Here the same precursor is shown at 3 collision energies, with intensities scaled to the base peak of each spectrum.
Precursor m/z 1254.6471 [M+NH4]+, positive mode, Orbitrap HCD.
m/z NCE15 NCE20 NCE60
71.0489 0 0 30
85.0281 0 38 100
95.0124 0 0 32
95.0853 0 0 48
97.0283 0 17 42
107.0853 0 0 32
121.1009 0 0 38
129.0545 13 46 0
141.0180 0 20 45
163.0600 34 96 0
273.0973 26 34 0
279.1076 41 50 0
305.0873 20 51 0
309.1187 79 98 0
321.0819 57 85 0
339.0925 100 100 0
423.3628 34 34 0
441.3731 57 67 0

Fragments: 441.3731 C30H49O2+, 423.3628 C30H47O+, 321.0819 C12H17O10+, 309.1187 C12H21O9+, 305.0873 C12H17O9+, 279.1076 C11H19O8+, 273.0973 C12H17O7+, 163.0600 C6H11O5+
Formula: C59H96O27
Class: Lipids and lipid-like molecules > Prenol lipids > Terpene glycosides
Np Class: Terpenoids > Triterpenoids > Oleanane triterpenoids
Smiles: CC1OC(OC2C(OC3C(O)C(C(=O)O)OC(OC4CCC5(C)C(CCC6(C)C5CCC57OCC8(CCC(C)(C)CC85)C(O)CC67C)C4(C)C)C3OC3OC(CO)C(OC4OCC(O)C(O)C4O)C(O)C3O)OC(CO)C(O)C2O)C(O)C(O)C1O
Name: Primulic acid 2
Reported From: Primula veris
